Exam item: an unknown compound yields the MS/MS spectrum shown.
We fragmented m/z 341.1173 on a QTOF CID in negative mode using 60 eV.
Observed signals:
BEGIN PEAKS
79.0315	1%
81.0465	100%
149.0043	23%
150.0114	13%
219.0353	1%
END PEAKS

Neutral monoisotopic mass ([M-H]-): 341.1173 + 1.0073 = 342.1246 Da
Formula: C18H19ClN4O, -0.5 ppm, RDBE 11 (one of 74 candidates at 10 ppm).
With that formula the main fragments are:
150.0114 C8H5ClN-, loss of C10H13N3O
149.0043 C8H4ClN-, loss of C10H14N3O
81.0465 C4H5N2-, loss of C14H13ClN2O
Suggested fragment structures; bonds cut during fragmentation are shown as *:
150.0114 *c1c[nH]c2cc(Cl)ccc12
149.0043 *c1c[nH]c2cc(Cl)ccc12
81.0465 *n1cc(C)cn1
Here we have 6-chloro-3-{2-[(4-methyl-1H-pyrazol-1-yl)methyl]pyrrolidine-1-carbonyl}-1H-indole, C18H19ClN4O, whose SMILES is Cc1cnn(CC2CCCN2C(=O)c2c[nH]c3cc(Cl)ccc23)c1.
Isomers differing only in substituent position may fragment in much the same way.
